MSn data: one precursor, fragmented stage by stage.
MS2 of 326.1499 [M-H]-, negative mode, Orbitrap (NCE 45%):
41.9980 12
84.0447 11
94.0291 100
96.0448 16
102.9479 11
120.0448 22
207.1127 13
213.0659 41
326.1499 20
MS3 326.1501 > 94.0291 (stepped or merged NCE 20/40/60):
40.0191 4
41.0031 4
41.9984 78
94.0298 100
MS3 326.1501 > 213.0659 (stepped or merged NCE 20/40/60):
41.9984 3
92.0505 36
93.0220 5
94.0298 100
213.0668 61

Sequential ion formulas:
C18H20N3O3- -(C13H16N2O2)-> C5H4NO-
C18H20N3O3- -(C6H11NO)-> C12H9N2O2-
Composition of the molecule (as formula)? C18H21N3O3
Any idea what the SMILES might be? O=C(Nc1ccccc1)c1ccc(=O)n(CCN2CCOCC2)c1
Putative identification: 1-[2-(MORPHOLIN-4-YL)ETHYL]-6-OXO-N-PHENYL-1,6-DIHYDROPYRIDINE-3-CARBOXAMIDE
